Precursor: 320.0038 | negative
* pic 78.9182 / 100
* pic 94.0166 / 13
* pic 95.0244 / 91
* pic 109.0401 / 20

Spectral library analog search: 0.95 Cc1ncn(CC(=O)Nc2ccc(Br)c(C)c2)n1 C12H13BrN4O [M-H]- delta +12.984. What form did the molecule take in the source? [M-H]-. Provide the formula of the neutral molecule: C13H12BrN3O2. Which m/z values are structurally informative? 78.9182 = bromide. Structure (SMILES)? COc1ncc(C(=O)NCc2cccc(Br)c2)cn1. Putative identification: N-[(3-BROMOPHENYL)METHYL]-2-METHOXYPYRIMIDINE-5-CARBOXAMIDE. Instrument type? Orbitrap ID-X. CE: 60% (normalized).
